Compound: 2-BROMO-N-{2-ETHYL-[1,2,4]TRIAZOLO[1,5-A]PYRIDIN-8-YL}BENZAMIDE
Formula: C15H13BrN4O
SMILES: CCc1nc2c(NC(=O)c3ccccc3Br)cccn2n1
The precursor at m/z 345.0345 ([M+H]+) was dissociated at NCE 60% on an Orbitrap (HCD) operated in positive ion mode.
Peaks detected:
strong (>30%): 327.0241 [C15H12BrN4+] 220.0742 [C13H8N4+] 182.9438 [C7H4BrO+]
medium (5-30%): 271.9819 247.0977 [C15H11N4+] 172.9595 118.0396 [C6H4N3+] 94.0409 82.0283
weak (<5%): 298.9929 [C13H8BrN4+] 194.0711 173.0819 [C9H9N4+]
